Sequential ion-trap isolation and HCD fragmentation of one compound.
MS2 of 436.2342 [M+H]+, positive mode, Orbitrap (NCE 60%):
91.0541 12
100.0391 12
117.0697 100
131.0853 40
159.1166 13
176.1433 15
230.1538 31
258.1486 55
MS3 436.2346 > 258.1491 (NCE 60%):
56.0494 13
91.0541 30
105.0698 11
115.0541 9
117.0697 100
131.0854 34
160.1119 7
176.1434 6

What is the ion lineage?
C24H30N5O3+ -(C8H10N4O)-> C16H20NO2+
formula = C24H29N5O3
smiles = Cn1c(=O)n(C)c2nc(NC(=O)CCC(=O)N3CCC(C)(c4ccccc4)CC3)ccc21
